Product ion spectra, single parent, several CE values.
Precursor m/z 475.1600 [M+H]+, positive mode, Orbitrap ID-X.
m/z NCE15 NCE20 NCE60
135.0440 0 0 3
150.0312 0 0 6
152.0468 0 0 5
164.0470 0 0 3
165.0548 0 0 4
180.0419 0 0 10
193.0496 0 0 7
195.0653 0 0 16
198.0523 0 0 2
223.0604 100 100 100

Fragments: 223.0604 C11H11O5+, 195.0653 C10H11O4+
Formula: C24H26O10
Smiles: COC(=O)c1cc(OC)cc(OC)c1C(=O)c1c(OC)cc2c(c1O)C1CCC(O)C(C)(O2)O1
